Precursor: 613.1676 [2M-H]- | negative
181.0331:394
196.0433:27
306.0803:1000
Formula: C15H17NO4S
Smiles: C#CCCC(NS(=O)(=O)c1ccc2c(c1)CCC2)C(=O)O
Name: (2S)-2-(2,3-dihydro-1H-indene-5-sulfonamido)hex-5-ynoic acid
Instrument: Bruker timsTOF Pro 2
Collision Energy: 40 eV
Ccs: 232.5
